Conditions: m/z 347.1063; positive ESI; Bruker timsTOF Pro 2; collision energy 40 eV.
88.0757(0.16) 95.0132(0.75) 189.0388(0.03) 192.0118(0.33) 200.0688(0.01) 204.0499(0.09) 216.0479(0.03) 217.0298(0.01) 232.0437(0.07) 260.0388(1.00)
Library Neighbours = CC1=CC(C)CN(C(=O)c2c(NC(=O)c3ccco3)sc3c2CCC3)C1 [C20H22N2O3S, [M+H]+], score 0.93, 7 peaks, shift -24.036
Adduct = [M+H]+
Candidate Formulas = C17H15F5O2 (-0.6 ppm), C17H18N2O4S (+0.9 ppm), C12H16ClF5N4 (+1.9 ppm), C12H18F4N2O3S (+4.6 ppm); 93 CHNOPSFCl formulas within 10 ppm
Formula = C17H18N2O4S
Precursor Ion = C17H19N2O4S+
Fragments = 260.0388 C13H10NO3S+; 232.0437 C12H10NO2S+; 192.0118 C9H6NO2S+; 189.0388 C11H9OS+; 95.0132 C5H3O2+; 88.0757 C4H10NO+
Smiles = O=C(Nc1sc2c(c1C(=O)N1CCOCC1)CCC2)c1ccco1
